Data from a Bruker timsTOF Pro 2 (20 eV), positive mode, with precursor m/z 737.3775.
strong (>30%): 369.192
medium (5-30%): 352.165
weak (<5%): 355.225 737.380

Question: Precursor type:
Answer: [2M+H]+
Question: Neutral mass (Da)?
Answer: 368.1848
Question: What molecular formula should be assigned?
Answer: C20H24N4O3
Question: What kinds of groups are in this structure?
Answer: amide; benzene ring; piperidine
Question: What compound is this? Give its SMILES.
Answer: Cc1ccc(C(=O)NC2CCN(C(=O)c3cc(C(N)=O)cn3C)CC2)cc1
Question: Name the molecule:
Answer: 1-methyl-5-[4-(4-methylbenzamido)piperidine-1-carbonyl]-1H-pyrrole-3-carboxamide
